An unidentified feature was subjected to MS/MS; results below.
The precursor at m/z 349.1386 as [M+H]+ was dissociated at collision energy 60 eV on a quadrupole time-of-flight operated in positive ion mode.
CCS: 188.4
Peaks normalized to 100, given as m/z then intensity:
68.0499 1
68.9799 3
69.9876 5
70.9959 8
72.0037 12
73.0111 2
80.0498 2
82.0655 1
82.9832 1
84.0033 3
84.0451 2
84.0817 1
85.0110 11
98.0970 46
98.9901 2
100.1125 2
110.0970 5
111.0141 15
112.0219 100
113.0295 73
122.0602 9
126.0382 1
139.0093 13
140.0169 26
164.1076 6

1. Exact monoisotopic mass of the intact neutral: 348.1308
2. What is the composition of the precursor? C18H22FN2O2S+
3. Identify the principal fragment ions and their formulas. 140.0169 C6H6NOS+; 113.0295 C5H7NS+; 112.0219 C5H6NS+; 111.0141 C5H5NS+; 110.0970 C7H12N+; 98.0970 C6H12N+
4. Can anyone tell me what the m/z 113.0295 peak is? C5H7NS+
5. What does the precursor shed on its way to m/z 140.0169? C12H16FNO
6. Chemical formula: C18H21FN2O2S
7. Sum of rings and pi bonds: 9
8. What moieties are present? amide, benzene ring, piperidine, thiazole, aryl fluoride
9. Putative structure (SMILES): Cc1nc(COc2ccc(F)cc2)sc1C(=O)N1CCC(C)CC1
